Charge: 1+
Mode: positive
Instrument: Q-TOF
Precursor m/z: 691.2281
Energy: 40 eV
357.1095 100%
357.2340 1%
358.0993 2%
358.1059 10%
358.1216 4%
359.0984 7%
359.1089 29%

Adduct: [2M+Na]+
Neutral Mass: 334.1197
Formula: C16H19ClN4O2
